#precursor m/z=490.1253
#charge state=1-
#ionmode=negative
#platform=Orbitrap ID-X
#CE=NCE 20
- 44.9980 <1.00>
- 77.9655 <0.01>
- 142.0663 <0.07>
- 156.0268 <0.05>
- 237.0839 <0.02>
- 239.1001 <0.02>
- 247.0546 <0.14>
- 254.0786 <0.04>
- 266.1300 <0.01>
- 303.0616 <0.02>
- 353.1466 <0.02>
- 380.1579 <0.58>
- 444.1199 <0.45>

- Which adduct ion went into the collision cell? [M+HCOO]-
- Candidate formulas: C22H21F2N3O3S (-0.2 ppm), C11H26F2N3O11P (-0.5 ppm), C26H24NO2PS (+1.3 ppm), C28H19N3OS (+5.0 ppm); 123 CHNOPSFCl formulas within 5 ppm
- Determine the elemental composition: C22H21F2N3O3S
- Formula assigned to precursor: C23H22F2N3O5S-
- What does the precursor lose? CH2O2 (formic acid from the adduct) to 444.1199
- IHD? 13
- Chemical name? (3,5-DIFLUOROPHENYL)[4-(4-METHYL-1,1-DIOXIDO-5-PHENYL-3-ISOTHIAZOLYL)-1,4-DIAZEPAN-1-YL]METHANONE
- Putative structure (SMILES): CC1=C(c2ccccc2)S(=O)(=O)N=C1N1CCCN(C(=O)c2cc(F)cc(F)c2)CC1
